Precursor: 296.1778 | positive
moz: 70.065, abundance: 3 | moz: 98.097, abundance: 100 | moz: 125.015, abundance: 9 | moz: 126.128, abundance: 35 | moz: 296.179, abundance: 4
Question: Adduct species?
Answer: [M+H]+
Question: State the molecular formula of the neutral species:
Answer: C17H26ClNO
Question: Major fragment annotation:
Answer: 126.128 C8H16N+; 125.015 C7H6Cl+; 98.097 C6H12N+
Question: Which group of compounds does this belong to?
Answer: Benzene and substituted derivatives / Halobenzenes
Question: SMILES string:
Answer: C1CCCN(CCCOCCCc2ccc(Cl)cc2)C1
Question: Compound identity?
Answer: Pitolisant
Question: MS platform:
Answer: Orbitrap ID-X
Question: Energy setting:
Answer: 45% (normalized)
